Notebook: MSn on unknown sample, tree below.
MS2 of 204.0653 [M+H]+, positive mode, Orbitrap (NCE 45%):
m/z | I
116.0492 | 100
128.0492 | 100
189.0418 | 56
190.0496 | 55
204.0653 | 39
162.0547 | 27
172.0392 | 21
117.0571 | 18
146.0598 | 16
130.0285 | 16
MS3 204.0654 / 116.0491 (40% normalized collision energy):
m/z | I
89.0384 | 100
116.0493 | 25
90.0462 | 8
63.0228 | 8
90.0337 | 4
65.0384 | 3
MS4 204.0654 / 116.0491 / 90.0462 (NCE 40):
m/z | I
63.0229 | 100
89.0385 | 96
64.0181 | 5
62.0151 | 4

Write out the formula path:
C11H10NO3+, minus C3H4O3 gives C8H6N+, minus CN gives C7H6+
{"formula": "C11H9NO3", "class": "Organoheterocyclic compounds > Quinolines and derivatives", "name": "2-methoxyquinoline-4-carboxylic acid", "smiles": "COc1cc(C(=O)O)c2ccccc2n1"}
